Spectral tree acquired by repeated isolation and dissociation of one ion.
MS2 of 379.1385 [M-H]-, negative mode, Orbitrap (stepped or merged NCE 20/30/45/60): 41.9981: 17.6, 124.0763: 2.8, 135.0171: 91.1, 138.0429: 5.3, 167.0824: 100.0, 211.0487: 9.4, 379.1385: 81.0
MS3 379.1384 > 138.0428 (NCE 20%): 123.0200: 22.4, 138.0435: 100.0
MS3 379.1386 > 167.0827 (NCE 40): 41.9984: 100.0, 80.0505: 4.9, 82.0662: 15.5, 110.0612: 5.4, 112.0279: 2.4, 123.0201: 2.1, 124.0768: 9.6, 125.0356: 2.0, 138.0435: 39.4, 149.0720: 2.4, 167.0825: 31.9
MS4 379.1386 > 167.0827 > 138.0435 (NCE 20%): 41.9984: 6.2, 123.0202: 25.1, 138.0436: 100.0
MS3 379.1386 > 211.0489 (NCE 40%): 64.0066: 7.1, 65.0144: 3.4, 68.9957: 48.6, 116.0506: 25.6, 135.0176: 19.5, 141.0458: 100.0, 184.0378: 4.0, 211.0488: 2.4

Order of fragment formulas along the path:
C18H18F3N4O2- -(C12H12F3N2)-> C6H6N2O2-
C18H18F3N4O2- -(C10H7F3N2)-> C8H11N2O2- -(C2H5)-> C6H6N2O2-
C18H18F3N4O2- -(C8H12N2O2)-> C10H6F3N2-
FORMULA: C18H19F3N4O2
SMILES: CNC(=O)C1(NC(=O)c2cccc(-n3nccc3C(F)(F)F)c2)CCCC1
